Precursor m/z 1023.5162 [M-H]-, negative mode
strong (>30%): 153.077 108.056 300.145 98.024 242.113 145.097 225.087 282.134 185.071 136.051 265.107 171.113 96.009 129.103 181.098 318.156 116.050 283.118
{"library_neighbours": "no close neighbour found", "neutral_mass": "1024.5243", "formula": "C50H68N14O10", "precursor_ion": "C50H67N14O10-", "name": "Bremelanotide", "smiles": "c1(CC2NC(=O)C(Cc3cnc[nH]3)NC(=O)C(NC(=O)C(CCCC)NC(C)=O)CC(=O)NCCCCC(C(=O)O)NC(=O)C(Cc3c[nH]c4ccccc34)NC(=O)C(CCCN=C(N)N)NC2=O)ccccc1", "instrument": "Orbitrap ID-X", "collision_energy": "merged NCE 20/45/60"}
